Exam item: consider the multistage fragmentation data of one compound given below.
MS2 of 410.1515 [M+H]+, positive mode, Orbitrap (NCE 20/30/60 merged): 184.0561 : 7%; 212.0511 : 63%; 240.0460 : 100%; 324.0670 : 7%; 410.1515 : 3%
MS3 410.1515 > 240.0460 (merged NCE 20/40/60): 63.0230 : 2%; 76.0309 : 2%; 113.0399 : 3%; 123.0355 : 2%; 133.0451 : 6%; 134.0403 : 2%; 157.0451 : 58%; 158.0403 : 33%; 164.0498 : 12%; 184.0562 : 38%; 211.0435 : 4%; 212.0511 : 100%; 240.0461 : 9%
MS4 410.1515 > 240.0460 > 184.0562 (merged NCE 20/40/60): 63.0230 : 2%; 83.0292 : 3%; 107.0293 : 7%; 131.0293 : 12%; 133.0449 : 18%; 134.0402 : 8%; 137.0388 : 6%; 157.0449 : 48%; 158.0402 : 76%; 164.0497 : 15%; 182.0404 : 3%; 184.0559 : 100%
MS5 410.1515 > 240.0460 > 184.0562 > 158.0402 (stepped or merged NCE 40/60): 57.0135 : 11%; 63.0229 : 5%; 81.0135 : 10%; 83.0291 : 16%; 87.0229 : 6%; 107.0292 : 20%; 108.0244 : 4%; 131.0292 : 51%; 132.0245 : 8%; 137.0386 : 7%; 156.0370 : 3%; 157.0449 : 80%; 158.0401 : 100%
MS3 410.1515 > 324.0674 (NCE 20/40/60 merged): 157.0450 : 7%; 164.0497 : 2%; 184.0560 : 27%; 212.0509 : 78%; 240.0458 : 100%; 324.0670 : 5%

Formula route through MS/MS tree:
C22H21FN3O4+ -(C8H14N2O2)-> C14H7FNO2+ -(C2O2)-> C12H7FN+ -(C2H2)-> C10H5FN+
FORMULA: C22H20FN3O4
SMILES: C1CC1(O)C(=O)N1CCN(C(=O)c2ccc(-c3nc4ccc(F)cc4o3)cc2)CC1
